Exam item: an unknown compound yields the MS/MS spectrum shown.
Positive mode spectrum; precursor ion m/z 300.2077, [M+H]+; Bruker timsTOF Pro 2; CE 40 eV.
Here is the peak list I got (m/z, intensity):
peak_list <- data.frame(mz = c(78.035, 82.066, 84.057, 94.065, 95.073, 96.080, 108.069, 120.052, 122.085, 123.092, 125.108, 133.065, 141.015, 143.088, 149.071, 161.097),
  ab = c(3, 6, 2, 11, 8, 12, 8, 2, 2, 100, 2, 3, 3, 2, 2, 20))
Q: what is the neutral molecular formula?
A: C18H25N3O
Q: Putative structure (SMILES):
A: Cc1nn(C)c(C)c1CNCc1ccc2c(c1)CC(C)(C)O2
Q: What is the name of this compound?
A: [(2,2-dimethyl-2,3-dihydro-1-benzofuran-5-yl)methyl][(1,3,5-trimethyl-1H-pyrazol-4-yl)methyl]amine
